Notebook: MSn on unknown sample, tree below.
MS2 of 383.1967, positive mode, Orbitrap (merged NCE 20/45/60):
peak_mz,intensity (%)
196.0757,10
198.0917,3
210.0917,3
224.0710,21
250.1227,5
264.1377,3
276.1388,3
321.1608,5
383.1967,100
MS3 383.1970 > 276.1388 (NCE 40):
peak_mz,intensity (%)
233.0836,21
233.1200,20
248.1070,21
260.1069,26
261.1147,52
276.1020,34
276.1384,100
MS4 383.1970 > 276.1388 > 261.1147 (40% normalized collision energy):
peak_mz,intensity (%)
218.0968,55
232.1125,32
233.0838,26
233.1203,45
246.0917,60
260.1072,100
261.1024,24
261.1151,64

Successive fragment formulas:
C22H27N2O4+ -(C3H9NO3)-> C19H18NO+ -(CH3)-> C18H15NO+
Q: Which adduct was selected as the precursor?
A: [M+H]+
Q: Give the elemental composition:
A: C22H26N2O4
Q: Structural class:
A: Alkaloids and derivatives / Corynanthean-type alkaloids
Q: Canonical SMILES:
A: CC=C1CN2CCC34C(=Nc5ccc(OC)cc53)C2CC1C4(CO)C(=O)OC
Q: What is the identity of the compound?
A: Nerbobscurine
